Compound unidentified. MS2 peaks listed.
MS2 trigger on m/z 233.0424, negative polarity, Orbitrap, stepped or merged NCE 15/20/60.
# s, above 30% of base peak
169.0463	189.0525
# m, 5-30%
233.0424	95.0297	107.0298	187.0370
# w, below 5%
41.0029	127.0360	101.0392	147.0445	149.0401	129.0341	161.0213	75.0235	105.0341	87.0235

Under [M-H]-, neutral M equals 233.0424 + 1.0073 = 234.0497 Da.
Searched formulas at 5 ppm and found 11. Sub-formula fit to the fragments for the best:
C5H10ClF3N4O +0.7 ppm, 56%
C13H8F2O2 +1.9 ppm, 57%
C8H6N6O3 -2.0 ppm, 47%
C10H9F3O3 -3.0 ppm, 99%
The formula C10H9F3O3 best accounts for the observed fragments, at -3.0 ppm and RDBE 5.
Given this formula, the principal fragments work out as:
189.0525 C9H8F3O-, loss of carbon dioxide (CO2)
187.0370 C9H6F3O-, loss of formic acid (or H2O + CO) (CH2O2)
169.0463 C9H7F2O-, loss of CHFO2
147.0445 C9H7O2-, loss of CHF3O
127.0360 C7H5F2-, loss of C3H3FO3
107.0298 C7H4F-, loss of C3H4F2O3
101.0392 C8H5-, loss of C2H3F3O3
41.0029 C2HO-, loss of C8H7F3O2
Substructure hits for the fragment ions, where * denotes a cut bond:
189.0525 *C(C)(O)c1cccc(C(F)(F)F)c1
187.0370 *C(C)(O)c1cccc(C(F)(F)F)c1
The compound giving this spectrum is 2-hydroxy-2-[3-(trifluoromethyl)phenyl]propanoic acid, C10H9F3O3, SMILES CC(O)(C(=O)O)c1cccc(C(F)(F)F)c1.
